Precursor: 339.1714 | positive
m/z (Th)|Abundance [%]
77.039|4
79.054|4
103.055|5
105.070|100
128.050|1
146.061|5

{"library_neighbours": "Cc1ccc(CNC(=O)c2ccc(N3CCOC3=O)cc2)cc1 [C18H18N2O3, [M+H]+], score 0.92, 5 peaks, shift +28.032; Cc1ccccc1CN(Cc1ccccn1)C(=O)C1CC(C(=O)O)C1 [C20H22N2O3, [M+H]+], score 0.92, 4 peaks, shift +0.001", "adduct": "[M+H]+", "formula": "C20H22N2O3", "fragments": "146.061 C9H8NO+; 105.070 C8H9+; 103.055 C8H7+; 79.054 C6H7+; 77.039 C6H5+", "diagnostic_ions": "77.039 = phenyl", "groups": "amide; lactam; alcohol; benzene ring", "smiles": "Cc1ccc(CN(CCO)C(=O)CC2C(=O)Nc3ccccc32)cc1", "instrument": "Bruker timsTOF Pro 2", "collision_energy": "40 eV", "ccs": "182.7"}
